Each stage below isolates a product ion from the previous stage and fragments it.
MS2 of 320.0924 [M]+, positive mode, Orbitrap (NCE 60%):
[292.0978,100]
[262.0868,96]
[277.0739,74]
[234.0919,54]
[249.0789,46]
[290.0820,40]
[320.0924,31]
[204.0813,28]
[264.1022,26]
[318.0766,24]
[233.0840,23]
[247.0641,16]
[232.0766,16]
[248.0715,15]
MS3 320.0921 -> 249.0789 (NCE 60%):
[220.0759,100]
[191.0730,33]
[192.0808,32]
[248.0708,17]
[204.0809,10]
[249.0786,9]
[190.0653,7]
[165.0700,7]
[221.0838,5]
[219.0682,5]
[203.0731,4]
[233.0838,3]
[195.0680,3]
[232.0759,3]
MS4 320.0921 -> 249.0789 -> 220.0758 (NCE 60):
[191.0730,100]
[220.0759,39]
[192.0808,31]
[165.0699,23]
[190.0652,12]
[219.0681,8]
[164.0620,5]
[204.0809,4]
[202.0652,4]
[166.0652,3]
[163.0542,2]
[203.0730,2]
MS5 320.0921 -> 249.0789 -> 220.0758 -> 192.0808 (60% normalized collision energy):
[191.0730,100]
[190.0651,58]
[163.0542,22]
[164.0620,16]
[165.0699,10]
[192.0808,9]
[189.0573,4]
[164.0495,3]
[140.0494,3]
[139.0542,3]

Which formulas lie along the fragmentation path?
C19H14NO4+ -(C3H3O2)-> C16H11NO2+ -(CHO)-> C15H10NO+ -(CO)-> C14H10N+
Chemical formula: C19H14NO4+. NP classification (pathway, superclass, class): Alkaloids / Tyrosine alkaloids / Protoberberine alkaloids. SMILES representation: c1c2c(cc3c1OCO3)-c1cc3ccc4c(c3c[n+]1CC2)OCO4. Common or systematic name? Coptisine. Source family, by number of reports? Papaveraceae.
